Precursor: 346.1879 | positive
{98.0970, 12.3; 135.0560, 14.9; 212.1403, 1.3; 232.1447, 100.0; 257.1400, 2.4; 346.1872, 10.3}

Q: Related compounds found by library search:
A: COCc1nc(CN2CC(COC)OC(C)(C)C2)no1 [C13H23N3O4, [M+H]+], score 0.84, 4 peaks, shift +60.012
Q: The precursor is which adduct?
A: [M+H]+
Q: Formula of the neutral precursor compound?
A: C17H23N5O3
Q: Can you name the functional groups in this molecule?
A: amide; methoxy; pyrazole
Q: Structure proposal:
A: COCc1nc(C2CCCCCN2C(=O)c2cc(C3CC3)[nH]n2)no1
Q: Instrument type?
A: Bruker timsTOF Pro 2
Q: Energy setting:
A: 20 eV
Q: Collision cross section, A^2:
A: 184.7
